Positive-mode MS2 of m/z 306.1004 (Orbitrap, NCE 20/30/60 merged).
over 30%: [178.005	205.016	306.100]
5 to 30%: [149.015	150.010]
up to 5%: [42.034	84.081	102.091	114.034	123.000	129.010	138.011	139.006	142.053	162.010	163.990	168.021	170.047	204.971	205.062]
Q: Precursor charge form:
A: [M+H]+
Q: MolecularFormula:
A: C15H16ClN3O2
Q: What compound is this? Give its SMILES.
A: CCC1(O)CN(C(=O)c2cn[nH]c2-c2ccccc2Cl)C1
